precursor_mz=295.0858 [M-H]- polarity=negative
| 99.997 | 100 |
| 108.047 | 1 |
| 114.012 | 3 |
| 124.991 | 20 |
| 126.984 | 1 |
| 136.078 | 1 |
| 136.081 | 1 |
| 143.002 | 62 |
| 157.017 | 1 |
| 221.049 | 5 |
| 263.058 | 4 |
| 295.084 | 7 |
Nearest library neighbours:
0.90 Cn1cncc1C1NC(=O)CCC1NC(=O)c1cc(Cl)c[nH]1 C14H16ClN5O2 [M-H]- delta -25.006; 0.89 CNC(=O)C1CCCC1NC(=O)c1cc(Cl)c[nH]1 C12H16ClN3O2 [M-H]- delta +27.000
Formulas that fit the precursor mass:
C14H17ClN2O3 (+1.0 ppm), C10H18FN2O5P (-2.2 ppm), C10H10F2N8O (-5.0 ppm), C12H13F5N2O (-5.8 ppm), C9H17FN4O4S (-8.0 ppm); 40 CHNOPSFCl formulas within 10 ppm
MolecularFormula:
C14H17ClN2O3
Molecular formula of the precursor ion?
C14H16ClN2O3-
Which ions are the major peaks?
263.058 C13H12ClN2O2-; 221.049 C11H10ClN2O-; 143.002 C5H4ClN2O-; 124.991 C5H2ClN2-; 99.997 C4H3ClN-
Substructures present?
ester, amide, methoxy, aryl chloride
In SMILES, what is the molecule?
COC(=O)C1C2CCC(C2)C1NC(=O)c1cc(Cl)c[nH]1
Instrument:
Bruker timsTOF Pro 2
Collision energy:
40 eV
Collision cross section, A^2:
168.6
